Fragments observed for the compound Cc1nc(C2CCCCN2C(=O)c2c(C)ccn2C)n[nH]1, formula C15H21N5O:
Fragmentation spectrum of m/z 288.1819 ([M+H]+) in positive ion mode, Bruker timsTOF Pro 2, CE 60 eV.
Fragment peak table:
122.062:100[C7H8NO+] 94.066:31[C6H8N+] 93.058:16[C6H7N+] 77.039:14[C6H5+] 78.034:6[C5H4N+] 92.050:5[C6H6N+] 134.072:4[C7H8N3+] 110.072:4[C5H8N3+] 136.087:3[C7H10N3+] 96.056:3[C4H6N3+] 150.104:3[C8H12N3+]
